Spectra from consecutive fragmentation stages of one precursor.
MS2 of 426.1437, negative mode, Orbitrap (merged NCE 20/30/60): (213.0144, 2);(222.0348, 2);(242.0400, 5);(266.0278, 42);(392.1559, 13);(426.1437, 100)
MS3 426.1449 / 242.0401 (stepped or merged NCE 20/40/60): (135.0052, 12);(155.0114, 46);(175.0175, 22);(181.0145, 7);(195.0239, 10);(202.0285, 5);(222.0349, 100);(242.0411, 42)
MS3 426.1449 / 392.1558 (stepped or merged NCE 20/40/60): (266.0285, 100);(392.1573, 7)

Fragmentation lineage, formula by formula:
C18H22F6N3S-, minus C9H16N2S gives C9H6F6N-
C18H22F6N3S-, minus H2S gives C18H20F6N3-
1. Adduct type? [M-H]-
2. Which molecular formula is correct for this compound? C18H23F6N3S
3. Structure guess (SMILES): C1CCCC(NC(=S)NCc2cc(C(F)(F)F)cc(C(F)(F)F)c2)C1N(C)C
